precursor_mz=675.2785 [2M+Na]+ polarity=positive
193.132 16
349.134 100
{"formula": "C16H20F2N2O3", "fragments": "193.132 C9H18N2NaO+", "groups": "amide, phenol, benzene ring, aryl fluoride", "smiles": "O=C(NCCC(=O)N1CCCCCC1)c1c(O)cc(F)cc1F", "instrument": "Bruker timsTOF Pro 2", "collision_energy": "40 eV", "ccs": "243.3"}
